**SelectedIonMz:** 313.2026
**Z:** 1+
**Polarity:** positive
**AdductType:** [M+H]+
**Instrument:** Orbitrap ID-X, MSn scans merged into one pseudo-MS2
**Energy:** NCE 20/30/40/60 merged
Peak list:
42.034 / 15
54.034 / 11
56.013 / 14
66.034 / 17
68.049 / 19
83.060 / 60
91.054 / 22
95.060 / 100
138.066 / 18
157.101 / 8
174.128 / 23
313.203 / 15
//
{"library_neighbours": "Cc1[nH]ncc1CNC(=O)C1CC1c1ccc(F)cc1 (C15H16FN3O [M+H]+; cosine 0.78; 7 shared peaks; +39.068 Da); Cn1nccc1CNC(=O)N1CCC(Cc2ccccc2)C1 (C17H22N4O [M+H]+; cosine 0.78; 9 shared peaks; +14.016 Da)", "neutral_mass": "312.1950", "candidate_formulas": "C18H24N4O (+1.0 ppm), C14H29FO6 (+1.6 ppm), C10H28N6O3S (+3.1 ppm); 10 CHNOPSFCl formulas within 5 ppm", "formula": "C18H24N4O", "precursor_ion": "C18H25N4O+", "smiles": "Cc1[nH]ncc1CNC(=O)NC1CCC(c2ccccc2)CC1", "name": "3-[(3-methyl-1H-pyrazol-4-yl)methyl]-1-(4-phenylcyclohexyl)urea"}
